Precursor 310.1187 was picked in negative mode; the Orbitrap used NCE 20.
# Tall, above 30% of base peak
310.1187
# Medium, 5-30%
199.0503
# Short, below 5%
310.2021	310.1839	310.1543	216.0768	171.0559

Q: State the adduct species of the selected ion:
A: [M-H]-
Q: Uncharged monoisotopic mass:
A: 311.1270
Q: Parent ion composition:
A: C17H16N3O3-
Q: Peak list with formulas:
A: 199.0503 C11H7N2O2-
Q: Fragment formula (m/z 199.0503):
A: C11H7N2O2-
Q: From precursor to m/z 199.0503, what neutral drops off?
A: C6H9NO
Q: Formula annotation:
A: C17H17N3O3
Q: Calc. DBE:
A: 11
Q: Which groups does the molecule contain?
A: amide; benzene ring; furan; pyrimidine
Q: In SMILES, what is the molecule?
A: O=C(CCc1nc(=O)c2ccccc2[nH]1)NCCc1ccco1
